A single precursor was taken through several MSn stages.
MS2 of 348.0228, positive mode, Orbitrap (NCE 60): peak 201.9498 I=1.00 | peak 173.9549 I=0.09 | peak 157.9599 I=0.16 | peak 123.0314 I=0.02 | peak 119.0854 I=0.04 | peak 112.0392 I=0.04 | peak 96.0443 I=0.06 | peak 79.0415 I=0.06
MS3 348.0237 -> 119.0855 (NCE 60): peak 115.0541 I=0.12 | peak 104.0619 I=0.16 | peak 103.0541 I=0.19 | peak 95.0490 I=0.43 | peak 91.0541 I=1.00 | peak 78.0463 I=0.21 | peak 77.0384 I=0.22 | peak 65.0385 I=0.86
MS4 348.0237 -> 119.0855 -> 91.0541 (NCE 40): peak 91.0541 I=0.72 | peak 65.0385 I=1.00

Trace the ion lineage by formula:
C16H15BrNO3+ -(C7H4BrNO3)-> C9H11+ -(C2H4)-> C7H7+
Adduct	[M+H]+
Formula	C16H14BrNO3
Smiles	Cc1ccc(C(=O)C(C)OC(=O)c2ccc(Br)cn2)cc1
Name	1-(4-methylphenyl)-1-oxopropan-2-yl 5-bromopyridine-2-carboxylate
